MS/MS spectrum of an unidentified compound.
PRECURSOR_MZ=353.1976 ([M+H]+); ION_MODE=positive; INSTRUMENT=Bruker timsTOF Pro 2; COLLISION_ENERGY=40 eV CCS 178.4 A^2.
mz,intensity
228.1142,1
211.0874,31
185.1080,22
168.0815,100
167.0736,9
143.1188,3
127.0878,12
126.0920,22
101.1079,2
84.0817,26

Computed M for [M+H]+: 353.1976 - 1.0073 = 352.1903
Accurate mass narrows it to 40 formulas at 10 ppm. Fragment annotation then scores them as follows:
C11H26FN8O2P +0.8 ppm, 80%
C20H24N4O2 +1.1 ppm, 84%
C10H22F2N10O2 +2.3 ppm, 80%
C13H21FN10O +5.5 ppm, 70%
C20H24N4O2 explains the most fragment signal, so it is taken as the formula (+1.1 ppm, 11 rings plus double bonds).
What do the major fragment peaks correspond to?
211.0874 C13H11N2O+, loss of C7H14N2O
185.1080 C12H13N2+, loss of C8H12N2O2
168.0815 C12H10N+, loss of C8H15N3O2
167.0736 C12H9N+, loss of C8H16N3O2
127.0878 C6H11N2O+, loss of C14H14N2O
126.0920 C7H12NO+, loss of C13H13N3O
84.0817 C5H10N+, loss of C15H15N3O2; tetrahydropyridinium (piperidine type)
Fragment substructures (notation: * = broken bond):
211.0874 *C(=O)NCc1cccc(-c2cccnc2)c1
185.1080 *NCc1cccc(-c2cccnc2)c1
168.0815 *Cc1cccc(-c2cccnc2)c1
167.0736 *Cc1cccc(-c2cccnc2)c1
Our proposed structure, CC(=O)N1CCC(NC(=O)NCc2cccc(-c3cccnc3)c2)CC1, matches the formula C20H24N4O2.
